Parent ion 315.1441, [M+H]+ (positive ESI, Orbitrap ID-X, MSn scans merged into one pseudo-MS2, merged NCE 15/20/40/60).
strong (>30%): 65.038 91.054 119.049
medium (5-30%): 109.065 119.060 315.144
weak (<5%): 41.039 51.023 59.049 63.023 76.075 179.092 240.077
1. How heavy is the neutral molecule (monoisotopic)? 314.1379
2. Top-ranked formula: C16H18N4O3
3. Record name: N-(2-METHOXYETHYL)-3-(4-METHYLBENZAMIDO)PYRAZINE-2-CARBOXAMIDE
4. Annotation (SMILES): COCCNC(=O)c1nccnc1NC(=O)c1ccc(C)cc1
